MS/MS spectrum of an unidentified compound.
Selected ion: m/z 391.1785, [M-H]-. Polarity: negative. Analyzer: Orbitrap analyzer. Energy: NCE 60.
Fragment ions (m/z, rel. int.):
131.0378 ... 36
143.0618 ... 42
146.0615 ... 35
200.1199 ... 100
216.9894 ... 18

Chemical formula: C22H24N4O3. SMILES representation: COc1cccc(C(=O)NCC(=O)N2CCC(c3c[nH]c4ncccc34)CC2)c1.
